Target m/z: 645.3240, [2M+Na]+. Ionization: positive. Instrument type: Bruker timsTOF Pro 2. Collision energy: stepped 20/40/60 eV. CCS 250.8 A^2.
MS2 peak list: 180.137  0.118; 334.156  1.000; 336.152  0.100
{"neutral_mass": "311.1667", "formula": "C15H25N3O2S", "name": "1-[(1-hydroxycycloheptyl)methyl]-1-methyl-3-[2-(1,3-thiazol-2-yl)ethyl]urea", "smiles": "CN(CC1(O)CCCCCC1)C(=O)NCCc1nccs1"}
